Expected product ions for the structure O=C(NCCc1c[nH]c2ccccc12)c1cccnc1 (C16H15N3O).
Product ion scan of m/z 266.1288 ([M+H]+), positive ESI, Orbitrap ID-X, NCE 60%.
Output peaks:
S > 30 % | 144.0807 [C10H10N+]
M 5–30 % | 117.0697 / 143.0728 [C10H9N+] / 106.0285 [C6H4NO+] / 123.0550 [C6H7N2O+] / 78.0336 [C5H4N+] / 135.0552 [C7H7N2O+] / 96.0441 / 80.0492 [C5H6N+] / 145.0645 / 79.0413 [C5H5N+] / 115.0541 [C9H7+]
W ≤ 5 % | 155.0602 / 107.0601 [C6H7N2+] / 108.0442 [C6H6NO+]
